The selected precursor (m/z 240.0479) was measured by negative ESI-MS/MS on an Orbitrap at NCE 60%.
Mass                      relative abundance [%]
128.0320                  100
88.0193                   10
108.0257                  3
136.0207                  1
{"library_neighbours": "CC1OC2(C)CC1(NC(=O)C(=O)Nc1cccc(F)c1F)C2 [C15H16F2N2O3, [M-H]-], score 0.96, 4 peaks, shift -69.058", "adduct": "[M-H]-", "formula": "C11H9F2NO3", "groups": "carboxylic acid; amide; benzene ring; aryl fluoride", "smiles": "O=C(O)C1(C(=O)Nc2c(F)cccc2F)CC1"}
